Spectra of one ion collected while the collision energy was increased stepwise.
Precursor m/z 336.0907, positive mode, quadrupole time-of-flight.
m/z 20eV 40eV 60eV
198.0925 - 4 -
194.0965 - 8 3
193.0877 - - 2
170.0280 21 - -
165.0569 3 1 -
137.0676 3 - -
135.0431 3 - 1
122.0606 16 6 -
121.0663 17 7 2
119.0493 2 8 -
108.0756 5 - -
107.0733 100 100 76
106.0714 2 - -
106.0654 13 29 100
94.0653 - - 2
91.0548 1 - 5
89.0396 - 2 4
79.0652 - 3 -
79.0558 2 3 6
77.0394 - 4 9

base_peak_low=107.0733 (C7H9N+); base_peak_high=106.0654 (C7H8N+)
Question: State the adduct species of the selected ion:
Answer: [M+H]+
Question: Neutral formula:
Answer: C16H17NO5S
Question: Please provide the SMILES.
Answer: COc1ccc(CC(=O)O)cc1S(=O)(=O)Nc1cccc(C)c1
